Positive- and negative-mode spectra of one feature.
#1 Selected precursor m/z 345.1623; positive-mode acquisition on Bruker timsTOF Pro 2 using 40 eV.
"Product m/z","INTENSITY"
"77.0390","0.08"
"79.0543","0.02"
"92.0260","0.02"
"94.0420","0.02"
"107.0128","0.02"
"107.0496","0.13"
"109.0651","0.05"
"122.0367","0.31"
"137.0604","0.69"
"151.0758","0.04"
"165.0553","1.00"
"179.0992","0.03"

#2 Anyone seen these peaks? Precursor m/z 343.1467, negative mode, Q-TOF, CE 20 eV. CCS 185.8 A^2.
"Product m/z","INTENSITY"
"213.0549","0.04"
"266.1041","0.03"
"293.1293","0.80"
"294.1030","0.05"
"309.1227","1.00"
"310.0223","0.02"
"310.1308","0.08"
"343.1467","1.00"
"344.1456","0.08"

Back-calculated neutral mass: 344.1550 from 345.1623 as [M+H]+; 344.1540 from 343.1467 as [M-H]-.
1. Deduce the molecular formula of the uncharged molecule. C19H21FN2O3
2. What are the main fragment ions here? from the [M-H]- precursor, 310.1308 C18H18N2O3-; 309.1227 C18H17N2O3-; 294.1030 C17H14N2O3-; 293.1293 C18H17N2O2-
3. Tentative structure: COc1cc(OC)cc(C(=O)Nc2c(F)cccc2N2CCCC2)c1
